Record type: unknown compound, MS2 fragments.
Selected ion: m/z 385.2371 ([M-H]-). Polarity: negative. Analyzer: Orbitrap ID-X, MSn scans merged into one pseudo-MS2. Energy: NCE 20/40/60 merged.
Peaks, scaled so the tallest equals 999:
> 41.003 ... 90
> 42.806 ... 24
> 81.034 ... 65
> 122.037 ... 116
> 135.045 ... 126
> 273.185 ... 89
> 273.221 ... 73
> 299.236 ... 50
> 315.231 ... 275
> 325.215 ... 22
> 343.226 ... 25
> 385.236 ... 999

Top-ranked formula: C24H34O4. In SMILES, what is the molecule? Oc1cc(O)cc(CCCCCCCCCCCCc2cc(O)cc(O)c2)c1.
